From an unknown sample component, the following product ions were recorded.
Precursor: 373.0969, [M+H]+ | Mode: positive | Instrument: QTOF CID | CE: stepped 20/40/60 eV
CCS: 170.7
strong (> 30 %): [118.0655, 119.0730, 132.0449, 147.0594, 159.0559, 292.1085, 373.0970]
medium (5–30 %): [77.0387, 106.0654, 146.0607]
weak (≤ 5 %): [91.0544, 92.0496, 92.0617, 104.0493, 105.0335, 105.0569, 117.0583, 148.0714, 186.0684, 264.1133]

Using [M+H]+, the arithmetic 373.0969 - 1.0073 gives 372.0896 Da for M.
Formula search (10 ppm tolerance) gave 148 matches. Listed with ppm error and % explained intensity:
C10H16N10O2S2 -0.8 ppm, 100%
C17H16N4O4S +1.1 ppm, 100%
C12H14ClF5N6 +2.0 ppm, 100%
Both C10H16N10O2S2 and C17H16N4O4S rationalize the MS/MS pattern to the same extent, and the correct formula is C17H16N4O4S (+1.1 ppm, RDBE 12).
Main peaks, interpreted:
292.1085 C17H14N3O2+, loss of H3NO2S
159.0559 C9H7N2O+, loss of C8H10N2O3S
132.0449 C8H6NO+, loss of C9H11N3O3S
119.0730 C8H9N+, loss of C9H8N3O4S
118.0655 C8H8N+, loss of C9H9N3O4S
106.0654 C7H8N+, loss of C10H9N3O4S
77.0387 C6H5+, loss of C11H12N4O4S; phenyl
Fragment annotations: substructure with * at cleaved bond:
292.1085 *Cc1ccc(NC(=O)Cn2ncc(=O)c3ccccc32)cc1
159.0559 *Cn1ncc(=O)c2ccccc21
106.0654 *Cc1ccc(N*)cc1
77.0387 *c1ccc(*)cc1
Answer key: 2-(4-oxo-1,4-dihydrocinnolin-1-yl)-N-[4-(sulfamoylmethyl)phenyl]acetamide (C17H16N4O4S); SMILES O=S(N)(=O)Cc1ccc(NC(=O)Cn2ncc(=O)c3ccccc32)cc1
A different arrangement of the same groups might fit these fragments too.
